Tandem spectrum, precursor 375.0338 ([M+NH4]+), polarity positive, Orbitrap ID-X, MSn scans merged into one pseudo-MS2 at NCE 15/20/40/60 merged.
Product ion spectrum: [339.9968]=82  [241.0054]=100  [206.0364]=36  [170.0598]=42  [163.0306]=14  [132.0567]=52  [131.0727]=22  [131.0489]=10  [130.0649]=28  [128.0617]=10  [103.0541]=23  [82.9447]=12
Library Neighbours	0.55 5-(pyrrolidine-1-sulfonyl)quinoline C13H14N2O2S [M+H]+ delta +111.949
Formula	C12H14Cl2FNO4S
Fragments	339.9968 C12H13Cl2FNO3S+; 131.0489 C9H7O+; 82.9447 CHCl2+
Groups	amide; sulfone; alcohol; benzene ring
Smiles	CS(=O)(=O)c1ccc(C(O)C(CF)NC(=O)C(Cl)Cl)cc1
Name	Florfenicol
